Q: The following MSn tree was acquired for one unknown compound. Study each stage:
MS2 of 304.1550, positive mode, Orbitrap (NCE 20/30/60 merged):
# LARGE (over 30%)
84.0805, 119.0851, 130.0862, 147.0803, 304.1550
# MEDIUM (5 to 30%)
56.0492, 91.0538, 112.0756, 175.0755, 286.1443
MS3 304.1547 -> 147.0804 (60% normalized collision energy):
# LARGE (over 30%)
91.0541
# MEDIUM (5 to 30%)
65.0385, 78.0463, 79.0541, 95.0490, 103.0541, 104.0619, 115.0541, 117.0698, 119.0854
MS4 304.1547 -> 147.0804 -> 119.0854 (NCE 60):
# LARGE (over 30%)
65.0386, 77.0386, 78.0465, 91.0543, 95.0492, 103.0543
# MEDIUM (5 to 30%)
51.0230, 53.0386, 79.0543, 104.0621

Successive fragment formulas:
C17H22NO4+ -(C7H11NO3)-> C10H11O+ -(CO)-> C9H11+
Adduct: [M+H]+
Formula: C17H21NO4
Smiles: Cc1cc2c(cc1C)OC(C(=O)N1CCCC(C(=O)O)C1)C2
